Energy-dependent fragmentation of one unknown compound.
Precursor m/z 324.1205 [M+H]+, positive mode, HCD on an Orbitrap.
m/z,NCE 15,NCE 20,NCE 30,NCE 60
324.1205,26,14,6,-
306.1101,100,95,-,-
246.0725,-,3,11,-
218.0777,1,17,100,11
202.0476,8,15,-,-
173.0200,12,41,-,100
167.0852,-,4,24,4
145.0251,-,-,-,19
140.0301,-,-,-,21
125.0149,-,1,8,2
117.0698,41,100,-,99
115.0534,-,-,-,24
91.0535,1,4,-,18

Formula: C17H16F3NO2
Smiles: O=C(NCC(O)Cc1ccccc1)c1cccc(C(F)(F)F)c1
Name: N-(2-hydroxy-3-phenylpropyl)-3-(trifluoromethyl)benzamide
